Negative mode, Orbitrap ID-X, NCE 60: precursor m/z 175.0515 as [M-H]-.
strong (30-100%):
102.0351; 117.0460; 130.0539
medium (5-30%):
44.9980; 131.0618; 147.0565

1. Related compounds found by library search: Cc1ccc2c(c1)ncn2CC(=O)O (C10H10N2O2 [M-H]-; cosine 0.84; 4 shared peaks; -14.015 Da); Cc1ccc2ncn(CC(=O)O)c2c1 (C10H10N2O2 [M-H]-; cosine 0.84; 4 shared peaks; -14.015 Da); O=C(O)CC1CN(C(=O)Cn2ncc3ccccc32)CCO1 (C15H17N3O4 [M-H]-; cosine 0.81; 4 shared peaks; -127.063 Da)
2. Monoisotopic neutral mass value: 176.0586
3. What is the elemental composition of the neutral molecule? C9H8N2O2
4. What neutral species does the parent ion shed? CO (carbon monoxide) to 147.0565; CO2 (carbon dioxide) to 131.0618
5. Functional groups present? carboxylic acid; benzene ring; imidazole
6. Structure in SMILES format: O=C(O)Cn1cnc2ccccc21
